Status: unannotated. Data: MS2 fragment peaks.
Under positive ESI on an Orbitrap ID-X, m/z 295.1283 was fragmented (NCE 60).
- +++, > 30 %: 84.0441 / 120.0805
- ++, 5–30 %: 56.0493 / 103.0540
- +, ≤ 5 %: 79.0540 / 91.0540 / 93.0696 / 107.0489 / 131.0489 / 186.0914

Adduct [M+H]+ -> M = 295.1283 - 1.0073 = 294.1210 Da
Tolerance 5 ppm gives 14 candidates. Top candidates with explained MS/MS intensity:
C12H20F2N2O2S -1.1 ppm, 86%
C8H19N6O4P +1.6 ppm, 90%
C14H18N2O5 -1.9 ppm, 100%
C10H14F4N6 -2.0 ppm, 68%
C15H19FN2OS +2.8 ppm, 100%
Tie-break: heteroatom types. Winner C14H18N2O5 (-1.9 ppm, RDBE 7); runner-up C15H19FN2OS needs more element kinds.
Explaining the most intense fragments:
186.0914 C12H12NO+, loss of C2H7NO4
120.0805 C8H10N+, loss of C6H9NO5; phenylalanine immonium
103.0540 C8H7+, loss of C6H12N2O5
93.0696 C7H9+, loss of C7H10N2O5
84.0441 C4H6NO+, loss of C10H13NO4
79.0540 C6H7+, loss of C8H12N2O5
56.0493 C3H6N+, loss of C11H13NO5
Putative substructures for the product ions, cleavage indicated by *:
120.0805 *NC(*)Cc1ccccc1
103.0540 *C(*)Cc1ccccc1
93.0696 *Cc1ccccc1
79.0540 *c1ccccc1
Structure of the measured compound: H-gamma-glu-phe-oh, C14H18N2O5, NC(CCC(=O)NC(Cc1ccccc1)C(=O)O)C(=O)O.
